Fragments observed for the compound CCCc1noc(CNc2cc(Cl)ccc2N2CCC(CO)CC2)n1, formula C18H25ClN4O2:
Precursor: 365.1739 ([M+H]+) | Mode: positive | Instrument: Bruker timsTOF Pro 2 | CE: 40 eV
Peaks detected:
253.111 100 C13H18ClN2O+
251.095 13 C13H16ClN2O+
238.087 9
237.080 17 C12H14ClN2O+
235.101 11 C13H16ClN2+
233.085 6 C13H14ClN2+
217.134 8 C13H17N2O+
207.069 15 C11H12ClN2+
193.054 7 C10H10ClN2+
179.038 6 C9H8ClN2+
169.053 7 C8H10ClN2+
167.038 14 C8H8ClN2+
155.038 7 C7H8ClN2+
153.022 9 C7H6ClN2+
97.066 8 C6H9O+
